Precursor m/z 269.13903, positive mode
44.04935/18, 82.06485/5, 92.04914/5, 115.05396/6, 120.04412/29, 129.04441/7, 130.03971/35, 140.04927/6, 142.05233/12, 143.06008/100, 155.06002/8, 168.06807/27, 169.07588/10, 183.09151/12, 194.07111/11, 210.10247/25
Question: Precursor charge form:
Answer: [M+H]+
Question: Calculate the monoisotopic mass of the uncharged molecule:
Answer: 268.1324
Question: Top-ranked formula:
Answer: C15H16N4O
Question: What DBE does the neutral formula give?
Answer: 10
Question: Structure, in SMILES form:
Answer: CC(=O)NC(C)c1cnn(-c2ccc(C#N)cc2)c1C
Question: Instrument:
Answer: Orbitrap ID-X
Question: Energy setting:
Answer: NCE 60
